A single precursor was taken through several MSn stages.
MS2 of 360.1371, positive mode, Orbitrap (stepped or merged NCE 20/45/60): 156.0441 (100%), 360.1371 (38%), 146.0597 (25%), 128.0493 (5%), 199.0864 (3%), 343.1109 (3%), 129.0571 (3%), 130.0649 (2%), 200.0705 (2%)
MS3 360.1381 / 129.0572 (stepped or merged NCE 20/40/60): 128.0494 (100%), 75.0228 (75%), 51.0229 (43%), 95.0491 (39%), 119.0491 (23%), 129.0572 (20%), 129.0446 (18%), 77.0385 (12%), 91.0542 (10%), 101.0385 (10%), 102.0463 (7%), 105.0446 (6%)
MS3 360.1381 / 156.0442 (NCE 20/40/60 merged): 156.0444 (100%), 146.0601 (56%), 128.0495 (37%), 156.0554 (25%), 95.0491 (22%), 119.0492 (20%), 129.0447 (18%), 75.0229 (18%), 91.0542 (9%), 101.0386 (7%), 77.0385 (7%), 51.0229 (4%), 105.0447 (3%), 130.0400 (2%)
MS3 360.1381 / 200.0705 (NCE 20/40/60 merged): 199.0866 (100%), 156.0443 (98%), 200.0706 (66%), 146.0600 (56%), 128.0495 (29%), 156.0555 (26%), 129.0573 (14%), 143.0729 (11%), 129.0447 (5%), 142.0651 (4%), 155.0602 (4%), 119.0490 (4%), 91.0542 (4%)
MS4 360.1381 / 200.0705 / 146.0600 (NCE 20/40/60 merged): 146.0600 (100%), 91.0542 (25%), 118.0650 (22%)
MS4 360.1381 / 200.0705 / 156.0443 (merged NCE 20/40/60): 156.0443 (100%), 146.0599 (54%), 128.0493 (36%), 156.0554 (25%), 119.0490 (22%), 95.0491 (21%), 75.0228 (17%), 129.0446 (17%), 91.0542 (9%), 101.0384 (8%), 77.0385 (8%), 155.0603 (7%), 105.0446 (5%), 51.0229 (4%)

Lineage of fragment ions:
C18H22N3O3S+, minus C9H15N2O3S gives C9H7N+
C18H22N3O3S+, minus C8H16N2O2S gives C10H6NO+
C18H22N3O3S+, minus C6H12N2OS gives C12H10NO2+, minus C3H2O gives C9H8NO+
C18H22N3O3S+, minus C6H12N2OS gives C12H10NO2+, minus C2H4O gives C10H6NO+
1. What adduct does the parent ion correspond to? [M+H]+
2. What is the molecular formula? C18H21N3O3S
3. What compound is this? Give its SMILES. N=S1(=O)CCC2(CC1)CN(C(=O)c1ccc3ccncc3c1)CCO2
